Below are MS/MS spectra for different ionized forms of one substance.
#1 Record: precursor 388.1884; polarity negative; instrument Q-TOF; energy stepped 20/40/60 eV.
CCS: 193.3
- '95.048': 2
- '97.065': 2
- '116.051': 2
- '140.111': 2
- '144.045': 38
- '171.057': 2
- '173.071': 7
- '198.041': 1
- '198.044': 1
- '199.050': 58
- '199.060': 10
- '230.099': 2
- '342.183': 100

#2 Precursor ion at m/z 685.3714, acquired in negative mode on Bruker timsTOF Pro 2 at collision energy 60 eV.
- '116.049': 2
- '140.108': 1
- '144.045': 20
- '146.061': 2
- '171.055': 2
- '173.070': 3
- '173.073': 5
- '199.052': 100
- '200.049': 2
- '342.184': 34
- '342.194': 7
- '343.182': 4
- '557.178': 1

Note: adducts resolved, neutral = 343.1902 from 388.1884 as [M+HCOO]-; 343.1893 from 685.3714 as [2M-H]-.
1. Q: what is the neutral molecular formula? C19H25N3O3
2. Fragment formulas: from the [2M-H]- precursor, 342.184 C19H24N3O3-, 199.052 C11H7N2O2-, 173.073 C10H9N2O-, 144.045 C9H6NO-
3. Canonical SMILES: CN(CC1CCCCC1O)C(=O)NCc1cc(=O)[nH]c2ccccc12
4. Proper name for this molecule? 3-[(2-hydroxycyclohexyl)methyl]-3-methyl-1-[(2-oxo-1,2-dihydroquinolin-4-yl)methyl]urea
